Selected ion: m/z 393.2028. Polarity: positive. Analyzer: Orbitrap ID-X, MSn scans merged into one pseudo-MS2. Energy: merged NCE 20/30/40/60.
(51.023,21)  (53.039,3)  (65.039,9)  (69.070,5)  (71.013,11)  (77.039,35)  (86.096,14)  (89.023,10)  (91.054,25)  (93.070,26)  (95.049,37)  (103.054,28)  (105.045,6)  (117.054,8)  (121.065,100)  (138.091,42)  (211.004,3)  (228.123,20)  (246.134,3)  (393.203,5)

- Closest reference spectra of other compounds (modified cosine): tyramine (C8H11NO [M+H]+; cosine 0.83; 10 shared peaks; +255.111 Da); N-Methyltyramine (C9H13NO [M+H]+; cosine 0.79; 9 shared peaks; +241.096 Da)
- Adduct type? [M+H]+
- Predicted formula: C20H28N2O6
- Which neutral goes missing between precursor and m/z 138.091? C12H17NO5
- Characteristic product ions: 91.054 = benzyl/tropylium, 86.096 = leucine/isoleucine immonium, 77.039 = phenyl
- Best-matching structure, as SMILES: CCOC(=O)C1OC1C(=O)NC(CC(C)C)C(=O)NCCc1ccc(O)cc1
- Identify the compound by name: JPM-OEt
